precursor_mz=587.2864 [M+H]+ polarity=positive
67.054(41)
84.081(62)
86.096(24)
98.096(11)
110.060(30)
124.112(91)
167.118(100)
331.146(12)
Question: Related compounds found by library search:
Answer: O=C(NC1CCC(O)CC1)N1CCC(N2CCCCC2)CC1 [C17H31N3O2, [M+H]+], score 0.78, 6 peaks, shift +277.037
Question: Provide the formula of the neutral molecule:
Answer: C33H38N4O6
Question: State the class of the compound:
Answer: Alkaloids and derivatives / Camptothecins
Question: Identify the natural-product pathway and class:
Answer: Alkaloids > Tryptophan alkaloids > Pyrroloquinoline alkaloids
Question: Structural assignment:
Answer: C1CCN(C2CCN(C(=O)Oc3ccc4nc5c(c(CC)c4c3)Cn3c-5cc4c(c3=O)COC(=O)C4(O)CC)CC2)CC1
Question: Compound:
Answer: irinotecan
Question: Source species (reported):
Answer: Taiwanofungus camphoratus, Glycyrrhiza glabra
Question: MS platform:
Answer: Orbitrap ID-X
Question: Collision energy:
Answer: NCE 60%
